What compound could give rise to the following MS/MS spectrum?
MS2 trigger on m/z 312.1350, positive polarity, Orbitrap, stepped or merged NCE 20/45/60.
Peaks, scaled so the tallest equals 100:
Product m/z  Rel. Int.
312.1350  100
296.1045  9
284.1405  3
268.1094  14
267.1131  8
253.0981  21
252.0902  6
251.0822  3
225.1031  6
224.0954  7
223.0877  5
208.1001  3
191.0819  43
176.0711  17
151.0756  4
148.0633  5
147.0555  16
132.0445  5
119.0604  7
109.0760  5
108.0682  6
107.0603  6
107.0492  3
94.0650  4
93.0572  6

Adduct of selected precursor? [M+H]+
Which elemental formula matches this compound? C17H17N3O3
Best-matching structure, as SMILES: COc1cc2c(cc1OC)C(c1ccc(N)cc1)=NNC(=O)C2
Compound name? CFM-2
